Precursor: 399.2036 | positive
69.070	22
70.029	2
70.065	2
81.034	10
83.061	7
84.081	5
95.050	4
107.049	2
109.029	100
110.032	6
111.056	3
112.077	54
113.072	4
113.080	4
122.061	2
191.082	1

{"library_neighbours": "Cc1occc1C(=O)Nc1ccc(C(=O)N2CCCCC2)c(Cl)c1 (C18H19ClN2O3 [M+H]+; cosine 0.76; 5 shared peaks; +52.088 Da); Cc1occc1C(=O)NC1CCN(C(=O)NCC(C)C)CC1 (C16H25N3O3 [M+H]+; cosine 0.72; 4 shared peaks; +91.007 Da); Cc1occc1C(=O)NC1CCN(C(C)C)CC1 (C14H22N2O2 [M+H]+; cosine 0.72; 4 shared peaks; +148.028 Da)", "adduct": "[M+H]+", "formula": "C21H26N4O4", "fragments": "112.077 C6H10NO+, 109.029 C6H5O2+, 83.061 C4H7N2+, 81.034 C5H5O+, 69.070 C5H9+", "diagnostic_ions": "84.081 = tetrahydropyridinium (piperidine type)", "smiles": "O=C(c1ccc(Cn2ccccc2=O)o1)N1CCN(C(=O)N2CCCCC2)CC1", "instrument": "Bruker timsTOF Pro 2", "collision_energy": "60 eV", "ccs": "189.0"}
